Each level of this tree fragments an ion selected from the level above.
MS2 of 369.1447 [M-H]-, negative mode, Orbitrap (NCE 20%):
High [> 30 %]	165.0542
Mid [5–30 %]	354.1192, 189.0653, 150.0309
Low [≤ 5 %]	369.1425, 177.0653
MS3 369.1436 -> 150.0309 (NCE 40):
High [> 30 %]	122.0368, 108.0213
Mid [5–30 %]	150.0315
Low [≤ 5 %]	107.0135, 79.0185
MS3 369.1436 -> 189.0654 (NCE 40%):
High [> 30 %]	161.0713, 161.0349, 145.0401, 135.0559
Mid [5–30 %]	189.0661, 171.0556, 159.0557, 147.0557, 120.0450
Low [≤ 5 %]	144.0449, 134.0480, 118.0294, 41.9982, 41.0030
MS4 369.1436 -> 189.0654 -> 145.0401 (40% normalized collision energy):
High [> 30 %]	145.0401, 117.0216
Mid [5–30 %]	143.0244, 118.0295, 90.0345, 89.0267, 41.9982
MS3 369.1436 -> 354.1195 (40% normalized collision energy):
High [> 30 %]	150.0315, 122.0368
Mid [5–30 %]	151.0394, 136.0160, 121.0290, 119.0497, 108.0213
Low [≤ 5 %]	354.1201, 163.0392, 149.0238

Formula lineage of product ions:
C20H21N2O5- -(CH3)-> C19H18N2O5-
1. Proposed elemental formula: C20H22N2O5
2. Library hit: 7-{[3-(3,4-dimethoxyphenyl)-3-oxopropyl]amino}-2-methyl-2H-1,4-benzoxazin-3(4H)-one
3. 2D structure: COc1ccc(C(=O)CCNc2ccc3c(c2)OC(C)C(=O)N3)cc1OC
